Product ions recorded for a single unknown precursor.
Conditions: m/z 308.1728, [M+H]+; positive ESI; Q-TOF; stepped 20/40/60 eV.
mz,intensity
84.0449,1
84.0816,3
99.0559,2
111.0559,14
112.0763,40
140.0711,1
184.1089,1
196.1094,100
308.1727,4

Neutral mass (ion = [M+H]+): 308.1728 - 1.0073 = 307.1655 Da.
Candidates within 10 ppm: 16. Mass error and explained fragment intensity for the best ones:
C11H22FN5O4 -0.2 ppm, 100%
C12H26N3O4P -1.9 ppm, 100%
C14H21N5O3 +3.5 ppm, 100%
Coverage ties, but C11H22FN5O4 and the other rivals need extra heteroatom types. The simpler C14H21N5O3 is right (+3.5 ppm; RDBE 7).
Explaining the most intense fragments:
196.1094 C9H14N3O2+, loss of C5H8N2O
112.0763 C6H10NO+, loss of C8H12N4O2
111.0559 C5H7N2O+, loss of C9H15N3O2
84.0816 C5H10N+, loss of C9H12N4O3
Q: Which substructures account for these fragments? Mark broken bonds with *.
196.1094 *CN1CC(C)OC(c2nnc(C)o2)C1
112.0763 *CN1CC(*)OC(C)C1
111.0559 *c1noc(CCC)n1
Note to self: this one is CCCc1nc(CN2CC(C)OC(c3nnc(C)o3)C2)no1, C14H21N5O3.
